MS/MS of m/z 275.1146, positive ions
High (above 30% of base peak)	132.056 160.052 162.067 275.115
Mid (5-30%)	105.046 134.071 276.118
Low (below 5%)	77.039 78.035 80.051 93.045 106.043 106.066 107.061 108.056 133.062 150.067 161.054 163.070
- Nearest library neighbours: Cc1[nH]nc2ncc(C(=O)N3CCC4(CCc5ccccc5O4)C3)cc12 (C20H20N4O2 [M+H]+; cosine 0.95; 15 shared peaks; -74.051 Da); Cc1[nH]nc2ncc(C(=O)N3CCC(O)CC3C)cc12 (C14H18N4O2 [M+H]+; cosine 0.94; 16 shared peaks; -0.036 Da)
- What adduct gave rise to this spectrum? [M+H]+
- Computed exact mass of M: 274.1066
- Which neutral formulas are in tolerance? C13H14N4O3 (+2.7 ppm), C11H11FN8 (-6.4 ppm), C8H14F4N4O2 (+7.4 ppm), C8H20FN2O5P (-7.5 ppm); 26 CHNOPSFCl formulas within 10 ppm
- Which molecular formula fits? C13H14N4O3
- Exercise: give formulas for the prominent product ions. 162.067 C8H8N3O+; 160.052 C8H6N3O+; 132.056 C7H6N3+; 78.035 C5H4N+
- Assigned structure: Cc1[nH]nc2ncc(C(=O)N3CCC(C(=O)O)C3)cc12
- Instrument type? Bruker timsTOF Pro 2
- Collision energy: stepped 20/40/60 eV
- Collision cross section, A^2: 164.9
